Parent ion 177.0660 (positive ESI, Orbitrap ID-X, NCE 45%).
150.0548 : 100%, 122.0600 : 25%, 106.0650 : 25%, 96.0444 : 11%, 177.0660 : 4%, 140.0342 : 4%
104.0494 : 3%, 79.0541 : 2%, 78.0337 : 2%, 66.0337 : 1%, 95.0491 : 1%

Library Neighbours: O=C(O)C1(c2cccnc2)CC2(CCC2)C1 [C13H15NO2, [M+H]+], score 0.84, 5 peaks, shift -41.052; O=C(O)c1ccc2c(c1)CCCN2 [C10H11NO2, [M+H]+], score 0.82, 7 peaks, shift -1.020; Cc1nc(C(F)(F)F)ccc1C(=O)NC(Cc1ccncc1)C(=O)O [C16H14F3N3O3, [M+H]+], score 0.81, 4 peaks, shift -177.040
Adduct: [M+H]+
Neutral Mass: 176.0586
Candidate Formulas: C9H8N2O2 (+0.8 ppm)
Formula: C9H8N2O2
Smiles: c1cn2cnc(C)c2cc1C(=O)O
